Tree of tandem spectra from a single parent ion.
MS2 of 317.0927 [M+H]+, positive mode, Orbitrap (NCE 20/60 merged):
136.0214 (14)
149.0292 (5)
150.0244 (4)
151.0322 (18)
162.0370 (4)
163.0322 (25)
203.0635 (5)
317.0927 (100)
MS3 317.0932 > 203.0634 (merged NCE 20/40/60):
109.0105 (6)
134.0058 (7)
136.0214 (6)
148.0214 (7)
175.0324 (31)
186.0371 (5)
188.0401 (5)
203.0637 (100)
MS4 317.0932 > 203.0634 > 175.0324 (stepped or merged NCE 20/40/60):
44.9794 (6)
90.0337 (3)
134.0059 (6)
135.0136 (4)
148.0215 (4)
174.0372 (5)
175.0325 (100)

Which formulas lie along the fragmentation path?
C14H16F3N2OS+ -(C3H5F3O)-> C11H11N2S+ -(C2H4)-> C9H7N2S+
What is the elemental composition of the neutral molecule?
C14H15F3N2OS
Structure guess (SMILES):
OC(C1CCN(c2nc3ccccc3s2)CC1)C(F)(F)F
